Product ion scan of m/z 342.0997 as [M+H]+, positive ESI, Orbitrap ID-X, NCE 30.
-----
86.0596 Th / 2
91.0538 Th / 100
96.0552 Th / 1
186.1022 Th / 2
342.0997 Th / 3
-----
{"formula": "C18H16ClN3O2", "fragments": "91.0538 C7H7+", "diagnostic_ions": "91.0538 = benzyl/tropylium", "rdbe": "12", "smiles": "O=C(COc1ccccc1Cl)Nc1cnn(Cc2ccccc2)c1"}
